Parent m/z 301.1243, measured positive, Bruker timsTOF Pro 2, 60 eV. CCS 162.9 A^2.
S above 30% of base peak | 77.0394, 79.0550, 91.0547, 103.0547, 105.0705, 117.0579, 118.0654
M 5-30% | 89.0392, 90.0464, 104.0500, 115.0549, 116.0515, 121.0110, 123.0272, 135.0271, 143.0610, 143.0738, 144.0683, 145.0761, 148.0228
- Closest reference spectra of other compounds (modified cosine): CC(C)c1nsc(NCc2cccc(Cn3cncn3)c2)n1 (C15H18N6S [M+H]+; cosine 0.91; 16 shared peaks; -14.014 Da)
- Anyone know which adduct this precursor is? [M+H]+
- Top-ranked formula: C14H16N6S
- Can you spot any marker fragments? 91.0547 = benzyl/tropylium; 77.0394 = phenyl
- Assigned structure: c1(CNc2nc(CC)ns2)cccc(Cn2cncn2)c1
